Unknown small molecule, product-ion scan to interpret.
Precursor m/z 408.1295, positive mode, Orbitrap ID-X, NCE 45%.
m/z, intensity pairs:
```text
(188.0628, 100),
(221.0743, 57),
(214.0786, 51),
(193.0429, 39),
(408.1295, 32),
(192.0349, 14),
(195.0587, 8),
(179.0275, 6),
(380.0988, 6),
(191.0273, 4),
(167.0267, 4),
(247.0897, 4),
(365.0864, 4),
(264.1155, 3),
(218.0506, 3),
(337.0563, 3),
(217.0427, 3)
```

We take [M+H]+, so the intact neutral weighs 408.1295 - 1.0073 = 407.1222 Da.
Accurate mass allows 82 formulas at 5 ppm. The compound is C18H19F2N5O2S (-1.3 ppm, 11 rings plus double bonds).
Fragment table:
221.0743 C11H13N2OS+, loss of C7H7F2N3O
214.0786 C9H10F2N3O+, loss of C9H10N2OS
195.0587 C9H11N2OS+, loss of C9H9F2N3O
193.0429 C9H9N2OS+, loss of C9H11F2N3O
188.0628 C7H8F2N3O+, loss of C11H12N2OS
So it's CCOc1cccc2sc(N3CCN(c4nc(C(F)F)cc(=O)[nH]4)CC3)nc12, which fits C18H19F2N5O2S.
